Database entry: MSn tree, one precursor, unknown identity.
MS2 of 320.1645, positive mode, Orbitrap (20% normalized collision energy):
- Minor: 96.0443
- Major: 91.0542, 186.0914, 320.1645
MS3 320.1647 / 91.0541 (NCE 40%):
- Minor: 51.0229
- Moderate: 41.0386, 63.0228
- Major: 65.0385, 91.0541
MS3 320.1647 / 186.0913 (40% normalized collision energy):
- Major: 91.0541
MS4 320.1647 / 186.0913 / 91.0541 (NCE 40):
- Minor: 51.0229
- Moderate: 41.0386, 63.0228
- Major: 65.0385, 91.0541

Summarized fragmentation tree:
C21H22NO2+, minus C14H15NO2 gives C7H7+
C21H22NO2+, minus C9H10O gives C12H12NO+, minus C5H5NO gives C7H7+
adduct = [M+H]+
formula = C21H21NO2
name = 8-benzyl-6-(3-methoxyphenyl)-8-azabicyclo[3.2.1]oct-3-en-2-one
smiles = COc1cccc(C2CC3C(=O)C=CC2N3Cc2ccccc2)c1
